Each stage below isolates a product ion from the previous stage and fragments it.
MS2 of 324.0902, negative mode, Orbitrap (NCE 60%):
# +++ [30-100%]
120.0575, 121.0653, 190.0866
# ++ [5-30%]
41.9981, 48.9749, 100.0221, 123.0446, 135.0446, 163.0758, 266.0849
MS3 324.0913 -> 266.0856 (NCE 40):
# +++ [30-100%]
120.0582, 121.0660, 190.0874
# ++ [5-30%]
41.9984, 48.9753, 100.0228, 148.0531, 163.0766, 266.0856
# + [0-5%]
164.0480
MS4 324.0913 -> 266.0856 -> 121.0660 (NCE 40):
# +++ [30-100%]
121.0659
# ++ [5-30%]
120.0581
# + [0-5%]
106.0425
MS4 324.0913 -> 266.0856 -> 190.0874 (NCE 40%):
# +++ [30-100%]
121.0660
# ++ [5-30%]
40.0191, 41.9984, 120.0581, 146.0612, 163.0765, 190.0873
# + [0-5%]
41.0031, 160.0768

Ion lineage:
C15H18NO5S- -(C2H2O2)-> C13H16NO3S- -(C5H7NO2S)-> C8H9O-
C15H18NO5S- -(C2H2O2)-> C13H16NO3S- -(C2H4OS)-> C11H12NO2-
Q: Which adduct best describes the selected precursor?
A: [M-H]-
Q: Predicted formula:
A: C15H19NO5S
Q: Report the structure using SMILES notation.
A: Cc1cc(C(=O)N2CC[S+]([O-])CC2)cc(C)c1OCC(=O)O
